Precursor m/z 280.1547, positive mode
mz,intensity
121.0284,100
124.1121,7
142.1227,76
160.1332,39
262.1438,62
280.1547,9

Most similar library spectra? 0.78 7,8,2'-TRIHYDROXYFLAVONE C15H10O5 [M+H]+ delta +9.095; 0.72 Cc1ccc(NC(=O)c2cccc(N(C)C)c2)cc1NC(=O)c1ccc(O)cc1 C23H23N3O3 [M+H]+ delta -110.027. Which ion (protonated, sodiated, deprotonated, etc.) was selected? [M+H]+. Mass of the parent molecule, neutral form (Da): 279.1471. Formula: C15H21NO4. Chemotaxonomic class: Benzene and substituted derivatives / Benzoic acids and derivatives. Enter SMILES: O=C(O)CCCCCCCNC(=O)c1ccccc1O. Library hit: Salcaprozic acid. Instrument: Orbitrap ID-X. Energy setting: NCE 15.
